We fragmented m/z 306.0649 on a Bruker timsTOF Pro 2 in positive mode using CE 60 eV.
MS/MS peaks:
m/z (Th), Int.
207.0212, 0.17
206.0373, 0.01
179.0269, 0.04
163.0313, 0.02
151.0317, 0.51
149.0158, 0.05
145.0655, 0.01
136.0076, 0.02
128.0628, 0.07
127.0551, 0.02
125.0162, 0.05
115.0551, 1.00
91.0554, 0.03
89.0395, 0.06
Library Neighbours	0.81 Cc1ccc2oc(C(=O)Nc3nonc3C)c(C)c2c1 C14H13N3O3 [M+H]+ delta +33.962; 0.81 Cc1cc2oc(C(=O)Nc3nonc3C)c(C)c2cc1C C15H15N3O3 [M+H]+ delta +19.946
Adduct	[M+H]+
Candidate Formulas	C11H15NO7S (+2.3 ppm), C14H12ClN3O3 (+3.0 ppm), C10H10F3N5OS (+5.9 ppm), C9H21Cl2N3S2 (+7.3 ppm), C9H18ClF2N3S2 (-7.4 ppm); 61 CHNOPSFCl formulas within 10 ppm
Formula	C14H12ClN3O3
Diagnostic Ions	125.0162 = chlorobenzyl
Groups	amide, benzene ring, furan, aryl chloride
Smiles	Cc1cc2oc(C(=O)Nc3nonc3C)c(C)c2cc1Cl
